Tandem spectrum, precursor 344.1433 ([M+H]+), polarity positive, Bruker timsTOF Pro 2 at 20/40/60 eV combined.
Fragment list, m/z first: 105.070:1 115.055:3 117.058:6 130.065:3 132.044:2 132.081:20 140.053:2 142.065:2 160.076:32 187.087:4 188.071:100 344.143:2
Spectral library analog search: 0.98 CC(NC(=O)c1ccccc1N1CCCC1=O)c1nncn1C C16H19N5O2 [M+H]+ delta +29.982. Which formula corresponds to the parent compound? C18H21N3O2S. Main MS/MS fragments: 188.071 C11H10NO2+, 187.087 C11H11N2O+, 160.076 C10H10NO+, 132.081 C9H10N+, 117.058 C8H7N+. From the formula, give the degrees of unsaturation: 10. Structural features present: amide, lactam, benzene ring, thiazole. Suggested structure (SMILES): CCC(NC(=O)c1ccccc1N1CCCC1=O)c1nc(C)cs1.
